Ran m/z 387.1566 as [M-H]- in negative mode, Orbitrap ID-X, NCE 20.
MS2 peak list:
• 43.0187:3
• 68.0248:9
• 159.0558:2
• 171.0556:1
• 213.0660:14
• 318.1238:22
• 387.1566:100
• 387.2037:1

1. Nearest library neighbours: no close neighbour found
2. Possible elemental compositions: C19H30FO3PS (+0.4 ppm), C13H30ClN4O5P (-0.9 ppm), C21H20N6O2 (-2.3 ppm), C19H29ClO6 (-3.6 ppm), C18H29FN2O2S2 (-4.0 ppm); 56 CHNOPSFCl formulas within 5 ppm
3. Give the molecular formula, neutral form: C21H20N6O2
4. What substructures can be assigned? amide, benzene ring, pyrimidine
5. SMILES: O=C(CCCc1nc(=O)c2ccccc2[nH]1)Nc1ccc(Cn2cncn2)cc1
